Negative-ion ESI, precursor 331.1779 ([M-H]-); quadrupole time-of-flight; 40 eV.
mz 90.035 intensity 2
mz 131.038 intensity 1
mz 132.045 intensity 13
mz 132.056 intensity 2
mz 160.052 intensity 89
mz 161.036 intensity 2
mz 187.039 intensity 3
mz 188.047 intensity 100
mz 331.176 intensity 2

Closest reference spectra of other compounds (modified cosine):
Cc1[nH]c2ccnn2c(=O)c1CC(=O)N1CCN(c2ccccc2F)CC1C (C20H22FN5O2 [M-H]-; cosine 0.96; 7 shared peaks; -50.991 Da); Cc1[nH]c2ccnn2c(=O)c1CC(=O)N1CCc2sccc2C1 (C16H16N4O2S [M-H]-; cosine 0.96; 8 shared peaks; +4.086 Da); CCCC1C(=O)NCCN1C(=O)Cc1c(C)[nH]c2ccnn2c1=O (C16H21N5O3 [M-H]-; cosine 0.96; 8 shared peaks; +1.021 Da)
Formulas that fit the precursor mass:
C17H24N4O3 (+1.0 ppm), C10H24N10OS (-1.1 ppm), C10H21FN10O2 (+5.7 ppm); 26 CHNOPSFCl formulas within 10 ppm
Identify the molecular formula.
C17H24N4O3
Which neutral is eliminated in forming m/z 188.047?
C8H17NO
Number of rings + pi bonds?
8
Output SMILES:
C(=O)(Cc1c(C)[nH]c2ccnn2c1=O)N1CCOCC1CC(C)C
